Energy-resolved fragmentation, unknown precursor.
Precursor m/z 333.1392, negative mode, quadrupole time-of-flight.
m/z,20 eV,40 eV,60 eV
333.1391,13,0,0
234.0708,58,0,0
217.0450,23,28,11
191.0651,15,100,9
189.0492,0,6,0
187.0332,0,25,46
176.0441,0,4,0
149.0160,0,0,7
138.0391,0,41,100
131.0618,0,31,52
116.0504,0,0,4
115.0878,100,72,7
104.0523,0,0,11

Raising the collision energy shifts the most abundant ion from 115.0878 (C5H11N2O-) to 138.0391 (C7H8NS-).
1. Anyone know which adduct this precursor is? [M-H]-
2. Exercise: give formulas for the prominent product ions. 234.0708 C11H12N3OS-, 217.0450 C11H9N2OS-, 191.0651 C10H11N2S-, 187.0332 C10H7N2S-, 138.0391 C7H8NS-, 131.0618 C8H7N2-, 115.0878 C5H11N2O-
3. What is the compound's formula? C16H22N4O2S
4. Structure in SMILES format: C(C)(C)CNC(=O)NC(=O)C(C)Sc1nc(C)cc(C)c1C#N
5. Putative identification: 1-{2-[(3-cyano-4,6-dimethylpyridin-2-yl)sulfanyl]propanoyl}-3-(2-methylpropyl)urea
